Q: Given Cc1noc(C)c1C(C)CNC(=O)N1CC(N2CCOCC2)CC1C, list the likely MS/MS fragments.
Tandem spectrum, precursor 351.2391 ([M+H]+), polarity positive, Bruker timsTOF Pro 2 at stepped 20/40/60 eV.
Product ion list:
Peak m/z	84.0816	86.0607	100.0763	111.0560	112.0763	129.1028	138.0920	155.0822	171.1499	197.1290	309.1931	351.2401
Int.	35	26	53	35	79	120	34	1000	43	73	52	763
ion	C5H10N+	C4H8NO+	C5H10NO+	C5H7N2O+	C6H10NO+	C6H13N2O+	C8H12NO+	C7H11N2O2+	C9H19N2O+	C10H17N2O2+	C15H25N4O3+	C18H31N4O3+
